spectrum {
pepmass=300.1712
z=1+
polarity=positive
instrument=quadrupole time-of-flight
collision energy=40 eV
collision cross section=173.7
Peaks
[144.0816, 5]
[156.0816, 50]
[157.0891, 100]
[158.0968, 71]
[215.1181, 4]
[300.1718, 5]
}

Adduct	[M+H]+
Formula	C17H21N3O2
Smiles	Cc1ccc2cc(CN3CCOC(C)C3C(N)=O)ccc2n1
